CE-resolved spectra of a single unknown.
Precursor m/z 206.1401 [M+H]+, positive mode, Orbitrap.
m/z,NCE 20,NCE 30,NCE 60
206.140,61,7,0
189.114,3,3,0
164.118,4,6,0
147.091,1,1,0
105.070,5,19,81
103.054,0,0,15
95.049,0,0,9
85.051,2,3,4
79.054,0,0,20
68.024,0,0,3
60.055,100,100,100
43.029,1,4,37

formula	C10H15N5
name	Phenformin
smiles	NC(N)=NC(N)=NCCc1ccccc1
